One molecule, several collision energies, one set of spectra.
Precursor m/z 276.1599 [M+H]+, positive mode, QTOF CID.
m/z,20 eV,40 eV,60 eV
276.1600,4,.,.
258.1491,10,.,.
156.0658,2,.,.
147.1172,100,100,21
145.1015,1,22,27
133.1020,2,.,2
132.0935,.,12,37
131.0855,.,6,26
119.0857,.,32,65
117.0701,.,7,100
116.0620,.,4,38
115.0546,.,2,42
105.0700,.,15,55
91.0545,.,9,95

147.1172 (C11H15+) dominates at low energy and 117.0701 (C9H9+) at high energy.
Formula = C16H21NO3
Smiles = Cc1cc(C)c(CCNC(=O)C2(C(=O)O)CC2)c(C)c1
Name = 1-{[2-(2,4,6-trimethylphenyl)ethyl]carbamoyl}cyclopropane-1-carboxylic acid
